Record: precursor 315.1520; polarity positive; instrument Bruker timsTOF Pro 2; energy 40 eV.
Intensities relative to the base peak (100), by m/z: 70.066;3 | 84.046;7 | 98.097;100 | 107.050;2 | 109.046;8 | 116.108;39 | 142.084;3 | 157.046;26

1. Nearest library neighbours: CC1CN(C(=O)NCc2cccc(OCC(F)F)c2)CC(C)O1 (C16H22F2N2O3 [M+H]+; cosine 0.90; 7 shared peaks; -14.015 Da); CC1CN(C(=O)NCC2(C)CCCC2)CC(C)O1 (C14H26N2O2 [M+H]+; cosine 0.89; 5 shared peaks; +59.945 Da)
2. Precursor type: [M+H]+
3. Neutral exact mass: 314.1442
4. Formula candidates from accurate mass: C15H20F2N2O3 (+1.7 ppm), C15H20F6 (-7.0 ppm), C15H23ClF4 (+7.3 ppm), C8H23FN8S2 (-7.6 ppm), C10H18F4N6O (-9.9 ppm); 39 CHNOPSFCl formulas within 10 ppm
5. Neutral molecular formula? C15H20F2N2O3
6. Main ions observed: 157.046 C8H7F2O+, 116.108 C6H14NO+, 98.097 C6H12N+, 84.046 C4H6NO+
7. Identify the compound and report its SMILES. c1c(CNC(=O)N2CC(C)OC(C)C2)cccc1OC(F)F
